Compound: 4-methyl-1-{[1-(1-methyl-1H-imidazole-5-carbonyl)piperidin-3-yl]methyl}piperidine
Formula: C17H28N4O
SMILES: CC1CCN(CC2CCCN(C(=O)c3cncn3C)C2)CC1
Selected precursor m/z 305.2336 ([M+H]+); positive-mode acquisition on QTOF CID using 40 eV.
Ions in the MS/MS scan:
<masses>81.0455 95.0607 109.0404 112.1128 124.0767 206.1291 223.1808 305.2340</masses>
<heights>3 3 100 27 2 11 13 9</heights>
Ion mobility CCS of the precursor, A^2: 172.5
